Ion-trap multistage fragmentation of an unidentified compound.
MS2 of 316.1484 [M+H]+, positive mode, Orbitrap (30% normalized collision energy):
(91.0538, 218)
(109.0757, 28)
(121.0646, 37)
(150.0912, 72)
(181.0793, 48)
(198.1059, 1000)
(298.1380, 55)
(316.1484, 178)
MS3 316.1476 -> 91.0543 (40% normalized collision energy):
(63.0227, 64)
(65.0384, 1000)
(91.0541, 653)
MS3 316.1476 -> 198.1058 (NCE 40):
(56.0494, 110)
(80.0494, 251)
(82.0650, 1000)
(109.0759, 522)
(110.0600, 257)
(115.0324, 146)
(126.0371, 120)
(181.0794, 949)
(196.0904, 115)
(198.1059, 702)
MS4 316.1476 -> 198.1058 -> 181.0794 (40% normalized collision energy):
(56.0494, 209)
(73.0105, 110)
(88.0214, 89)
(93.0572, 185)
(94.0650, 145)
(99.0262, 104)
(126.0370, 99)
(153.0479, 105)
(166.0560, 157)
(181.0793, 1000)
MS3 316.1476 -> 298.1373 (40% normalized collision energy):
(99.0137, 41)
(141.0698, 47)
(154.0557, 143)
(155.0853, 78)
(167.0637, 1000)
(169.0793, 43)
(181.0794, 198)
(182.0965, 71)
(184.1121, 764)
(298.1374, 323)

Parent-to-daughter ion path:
C17H22N3OS+ -(C10H15N3OS)-> C7H7+
C17H22N3OS+ -(C8H6O)-> C9H16N3S+ -(H3N)-> C9H13N2S+
C17H22N3OS+ -(H2O)-> C17H20N3S+
Determine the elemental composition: C17H21N3OS
Please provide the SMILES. CCc1nnc(C2CCN(C(=O)Cc3ccccc3)CC2)s1
